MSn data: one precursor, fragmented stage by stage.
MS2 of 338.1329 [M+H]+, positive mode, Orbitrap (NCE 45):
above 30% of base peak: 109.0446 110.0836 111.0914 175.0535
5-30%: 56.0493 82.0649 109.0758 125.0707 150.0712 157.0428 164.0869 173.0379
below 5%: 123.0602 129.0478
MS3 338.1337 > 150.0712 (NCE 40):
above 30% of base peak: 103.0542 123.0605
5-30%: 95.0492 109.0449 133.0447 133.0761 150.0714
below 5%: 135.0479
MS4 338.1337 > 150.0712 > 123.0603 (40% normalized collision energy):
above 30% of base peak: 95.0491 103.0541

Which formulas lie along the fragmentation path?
C16H21FN3O2S+ -(C7H12N2O2S)-> C9H9FN+ -(CHN)-> C8H8F+
1. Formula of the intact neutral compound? C16H20FN3O2S
2. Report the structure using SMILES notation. c1ccc(CN(C2CC2)S(=O)(=O)c2c(C)nn(C)c2C)c(F)c1
